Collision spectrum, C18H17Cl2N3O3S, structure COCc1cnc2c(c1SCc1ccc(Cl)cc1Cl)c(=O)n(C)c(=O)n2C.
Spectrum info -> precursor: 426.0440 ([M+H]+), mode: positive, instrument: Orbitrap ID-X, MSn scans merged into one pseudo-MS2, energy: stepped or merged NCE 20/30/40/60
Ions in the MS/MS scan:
strong (>30%): 252.044 237.057 158.976 195.022 267.067
medium (5-30%): 114.001 426.044 236.049
